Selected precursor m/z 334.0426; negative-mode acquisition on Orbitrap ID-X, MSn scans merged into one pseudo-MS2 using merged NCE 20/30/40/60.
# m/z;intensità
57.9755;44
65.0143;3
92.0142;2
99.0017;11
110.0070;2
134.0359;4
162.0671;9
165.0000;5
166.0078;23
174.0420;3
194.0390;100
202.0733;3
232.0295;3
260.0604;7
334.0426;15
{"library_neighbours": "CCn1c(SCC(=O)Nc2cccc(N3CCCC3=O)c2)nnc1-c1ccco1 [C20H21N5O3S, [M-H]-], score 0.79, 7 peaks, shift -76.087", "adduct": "[M-H]-", "formula": "C13H13N5O2S2", "groups": "amide, thioether, furan, thiazole", "smiles": "CCn1c(SCC(=O)Nc2nccs2)nnc1-c1ccco1", "name": "2-{[4-ethyl-5-(furan-2-yl)-4H-1,2,4-triazol-3-yl]sulfanyl}-N-(1,3-thiazol-2-yl)acetamide"}
